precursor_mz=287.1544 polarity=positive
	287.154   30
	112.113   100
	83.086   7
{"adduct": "[M+H]+", "formula": "C12H22N4O2S", "groups": "secondary amine, sulfonamide, piperidine, pyrazole", "smiles": "Cc1cnn(C)c1S(=O)(=O)NC1CCNCC1(C)C", "instrument": "Bruker timsTOF Pro 2", "collision_energy": "20 eV", "ccs": "167.3"}
